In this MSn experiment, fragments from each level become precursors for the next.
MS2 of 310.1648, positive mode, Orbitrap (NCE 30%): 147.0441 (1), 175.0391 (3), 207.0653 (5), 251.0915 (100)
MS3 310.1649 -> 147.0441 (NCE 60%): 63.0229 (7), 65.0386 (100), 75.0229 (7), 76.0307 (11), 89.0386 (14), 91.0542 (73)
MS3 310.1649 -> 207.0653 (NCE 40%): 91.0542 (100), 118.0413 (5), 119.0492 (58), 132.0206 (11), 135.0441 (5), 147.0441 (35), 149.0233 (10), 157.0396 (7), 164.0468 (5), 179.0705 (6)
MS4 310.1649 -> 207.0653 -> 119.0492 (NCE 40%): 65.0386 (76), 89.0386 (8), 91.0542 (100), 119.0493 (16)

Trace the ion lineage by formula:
C16H24NO5+ -(C7H17NO3)-> C9H7O2+
C16H24NO5+ -(C5H13NO)-> C11H11O4+ -(C3H4O3)-> C8H7O+
Precursor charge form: [M]+. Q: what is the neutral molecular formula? C16H24NO5+. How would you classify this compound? Hydroxycinnamic acids and derivatives. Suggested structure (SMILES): COc1cc(C=CC(=O)OCC[N+](C)(C)C)cc(OC)c1O. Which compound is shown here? sinapine iodide. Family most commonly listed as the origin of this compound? Brassicaceae.
